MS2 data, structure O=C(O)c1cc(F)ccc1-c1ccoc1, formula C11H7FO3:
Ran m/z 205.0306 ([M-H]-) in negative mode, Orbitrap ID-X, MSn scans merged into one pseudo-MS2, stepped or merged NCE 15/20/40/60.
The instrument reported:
+++, 30-100%: [41.003,135.025,161.040 [C10H6FO-]]
++, 5-30%: [111.025 [C6H4FO-],113.040 [C9H5-],133.046 [C9H6F-],205.030 [C11H6FO3-]]
+, 0-5%: [65.003 [C4HO-]]
